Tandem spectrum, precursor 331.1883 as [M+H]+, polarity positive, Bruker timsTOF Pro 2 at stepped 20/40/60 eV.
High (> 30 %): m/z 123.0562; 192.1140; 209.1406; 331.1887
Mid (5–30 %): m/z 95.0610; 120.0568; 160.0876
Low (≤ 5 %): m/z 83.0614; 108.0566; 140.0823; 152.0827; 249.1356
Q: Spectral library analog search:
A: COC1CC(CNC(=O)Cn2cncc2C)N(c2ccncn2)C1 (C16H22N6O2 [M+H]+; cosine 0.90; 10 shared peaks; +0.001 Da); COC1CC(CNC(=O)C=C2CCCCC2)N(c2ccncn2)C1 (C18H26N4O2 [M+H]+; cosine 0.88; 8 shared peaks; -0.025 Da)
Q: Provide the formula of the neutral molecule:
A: C16H22N6O2
Q: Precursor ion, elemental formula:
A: C16H23N6O2+
Q: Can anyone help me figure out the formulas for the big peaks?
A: 209.1406 C10H17N4O+; 192.1140 C10H14N3O+; 160.0876 C9H10N3+; 123.0562 C6H7N2O+; 120.0568 C6H6N3+; 95.0610 C5H7N2+
Q: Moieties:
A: amide, methoxy, pyrrolidine, imidazole, pyrimidine
Q: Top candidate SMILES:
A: COC1CC(CNC(=O)Cn2ccnc2C)N(c2ccncn2)C1
